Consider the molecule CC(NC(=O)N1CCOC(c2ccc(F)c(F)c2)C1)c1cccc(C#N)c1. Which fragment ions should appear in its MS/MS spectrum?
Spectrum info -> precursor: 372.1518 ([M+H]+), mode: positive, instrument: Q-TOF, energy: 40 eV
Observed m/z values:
m/z	интенсивность
225.085	9
200.089	100
182.078	57
168.062	5
167.054	7
165.052	21
162.073	5
156.063	29
155.055	20
154.048	14
153.052	8
153.038	5
145.046	9
141.052	26
136.056	10
130.066	26
127.036	22
121.046	5
109.046	6
103.055	12
